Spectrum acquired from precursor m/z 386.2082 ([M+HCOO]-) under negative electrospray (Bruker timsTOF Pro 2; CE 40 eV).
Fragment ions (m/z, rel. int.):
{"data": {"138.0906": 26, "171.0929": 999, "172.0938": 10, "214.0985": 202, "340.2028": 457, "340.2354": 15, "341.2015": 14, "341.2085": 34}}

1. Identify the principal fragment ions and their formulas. 340.2028 C20H26N3O2-; 214.0985 C12H12N3O-; 171.0929 C11H11N2-
2. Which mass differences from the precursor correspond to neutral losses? CH2O2 (formic acid from the adduct) to 340.2028
3. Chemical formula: C20H27N3O2
4. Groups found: amide; benzene ring; pyrazole
5. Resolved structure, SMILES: Cc1cc(C)n(-c2ccc(C(=O)NCC3CC(C)OC(C)C3)cc2)n1
